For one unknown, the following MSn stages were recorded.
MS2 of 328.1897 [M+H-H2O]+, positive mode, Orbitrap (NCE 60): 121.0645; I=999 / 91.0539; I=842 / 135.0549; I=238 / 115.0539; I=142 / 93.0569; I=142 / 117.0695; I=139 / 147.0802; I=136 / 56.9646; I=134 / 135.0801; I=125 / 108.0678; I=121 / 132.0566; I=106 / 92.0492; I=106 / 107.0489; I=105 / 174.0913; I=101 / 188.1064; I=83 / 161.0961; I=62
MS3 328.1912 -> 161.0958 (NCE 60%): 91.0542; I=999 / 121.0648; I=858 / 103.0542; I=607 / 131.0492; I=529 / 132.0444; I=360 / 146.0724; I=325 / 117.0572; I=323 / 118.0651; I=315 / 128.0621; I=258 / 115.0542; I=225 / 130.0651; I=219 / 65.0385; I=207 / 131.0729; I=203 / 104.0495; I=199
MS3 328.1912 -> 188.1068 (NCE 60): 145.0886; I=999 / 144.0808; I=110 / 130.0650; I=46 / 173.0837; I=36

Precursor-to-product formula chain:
C20H26NO3+ -(C9H13NO2)-> C11H13O+
C20H26NO3+ -(C8H12O2)-> C12H14NO+
Q: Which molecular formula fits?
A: C20H27NO4
Q: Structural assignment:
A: COc1ccc(C(O)C(C)NC(C)C(O)c2ccc(OC)cc2)cc1
